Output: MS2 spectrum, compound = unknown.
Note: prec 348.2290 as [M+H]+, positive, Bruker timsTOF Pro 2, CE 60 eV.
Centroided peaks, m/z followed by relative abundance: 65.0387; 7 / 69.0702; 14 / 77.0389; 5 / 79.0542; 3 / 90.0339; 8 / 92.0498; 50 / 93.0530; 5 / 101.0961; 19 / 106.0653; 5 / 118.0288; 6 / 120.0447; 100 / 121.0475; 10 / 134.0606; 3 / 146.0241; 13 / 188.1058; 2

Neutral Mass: 347.2209
Fragments: 120.0447 C7H6NO+, 101.0961 C6H13O+, 92.0498 C6H6N+
Diagnostic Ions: 77.0389 = phenyl
Formula: C19H29N3O3
Groups: amide; methoxy; tertiary amine; benzene ring; piperazine
Smiles: CCC(C)C(OC)C(=O)Nc1ccc(C(=O)N2CCN(C)CC2)cc1
Name: 2-methoxy-3-methyl-N-[4-(4-methylpiperazine-1-carbonyl)phenyl]pentanamide
